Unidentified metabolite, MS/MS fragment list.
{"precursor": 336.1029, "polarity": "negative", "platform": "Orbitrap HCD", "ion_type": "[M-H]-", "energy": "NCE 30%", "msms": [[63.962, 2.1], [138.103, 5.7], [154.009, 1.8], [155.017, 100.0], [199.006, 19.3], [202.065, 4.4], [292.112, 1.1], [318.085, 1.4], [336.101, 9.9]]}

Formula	C15H19N3O4S
Smiles	Cc1ccc(S(=O)(=O)Nc2cc(C(C)(C)C)[nH]n2)cc1C(=O)O
